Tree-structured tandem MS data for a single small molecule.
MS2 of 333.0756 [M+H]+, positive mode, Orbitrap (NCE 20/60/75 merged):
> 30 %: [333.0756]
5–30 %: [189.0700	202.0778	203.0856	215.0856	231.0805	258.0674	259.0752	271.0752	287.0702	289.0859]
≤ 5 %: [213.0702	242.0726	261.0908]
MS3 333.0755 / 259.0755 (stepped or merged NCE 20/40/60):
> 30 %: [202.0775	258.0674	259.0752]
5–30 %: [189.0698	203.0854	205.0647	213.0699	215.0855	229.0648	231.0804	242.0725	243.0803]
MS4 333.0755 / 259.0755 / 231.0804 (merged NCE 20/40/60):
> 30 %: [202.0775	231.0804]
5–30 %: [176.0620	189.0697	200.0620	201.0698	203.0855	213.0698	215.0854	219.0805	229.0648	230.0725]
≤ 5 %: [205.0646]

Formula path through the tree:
C20H13O5+, minus C2H2O3 gives C18H11O2+, minus CO gives C17H11O+
FORMULA	C20H12O5
CLASS	Organoheterocyclic compounds > Benzopyrans > 1-benzopyrans
SMILES	O=C1OC2(c3ccc(O)cc3Oc3cc(O)ccc32)c2ccccc21
NAME	fluorescein
